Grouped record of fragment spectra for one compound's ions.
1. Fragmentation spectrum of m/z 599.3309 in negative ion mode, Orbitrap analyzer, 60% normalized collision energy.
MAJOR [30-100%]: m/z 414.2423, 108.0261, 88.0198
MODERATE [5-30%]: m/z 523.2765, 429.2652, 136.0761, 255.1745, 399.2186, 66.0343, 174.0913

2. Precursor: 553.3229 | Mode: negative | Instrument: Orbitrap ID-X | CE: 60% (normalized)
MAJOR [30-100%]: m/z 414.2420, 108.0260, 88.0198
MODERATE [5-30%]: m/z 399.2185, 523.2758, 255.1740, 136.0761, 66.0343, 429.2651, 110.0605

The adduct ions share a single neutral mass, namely 554.3327 from 599.3309 as [M+HCOO]-, 554.3302 from 553.3229 as [M-H]-.
Which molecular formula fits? C33H44F2N2O3
Assign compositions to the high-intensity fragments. from the [M-H]- precursor, 523.2758 C31H37F2N2O3-, 414.2420 C28H32NO2-, 399.2185 C27H29NO2-, 255.1740 C18H23O-, 136.0761 C8H10NO-
Translate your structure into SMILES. C12CC(C)(C)CCC1(NC(=O)C(C)(F)F)CCC1(C)C2C(=O)C=C2C3(C)C=C(C#N)C(=O)C(C)(C)C3CCC21C
Can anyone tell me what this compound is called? Omaveloxolone
